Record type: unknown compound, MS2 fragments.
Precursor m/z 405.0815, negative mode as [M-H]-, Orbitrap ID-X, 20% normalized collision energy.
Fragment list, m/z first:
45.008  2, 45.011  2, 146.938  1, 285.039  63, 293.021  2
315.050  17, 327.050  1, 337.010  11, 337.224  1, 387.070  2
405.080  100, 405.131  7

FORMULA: C19H18O10
CLASS: Benzopyrans / 1-benzopyrans
SMILES: O=c1c2cc(O)ccc2oc2c(C3OC(CO)C(O)C(O)C3O)c(O)cc(O)c12
NAME: Lancerin
REPORTED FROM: Polygala tenuifolia, Polygala caudata, Tripterospermum lanceolatum, Polygala sibirica
